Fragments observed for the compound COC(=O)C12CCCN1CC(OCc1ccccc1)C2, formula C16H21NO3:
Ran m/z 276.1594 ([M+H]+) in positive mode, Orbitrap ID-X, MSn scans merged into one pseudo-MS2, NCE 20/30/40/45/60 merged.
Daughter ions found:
| Ion m/z | Height | Annotation |
| ---: | ---: | ---: |
| 65.0385 | 83 | C5H5+ |
| 84.0805 | 38 | C5H10N+ |
| 91.0540 | 1000 | C7H7+ |
| 108.0806 | 327 | C7H10N+ |
| 124.0755 | 86 | C7H10NO+ |
| 184.0968 | 125 | C9H14NO3+ |
| 216.1383 | 347 | C14H18NO+ |
| 276.1594 | 779 | C16H22NO3+ |
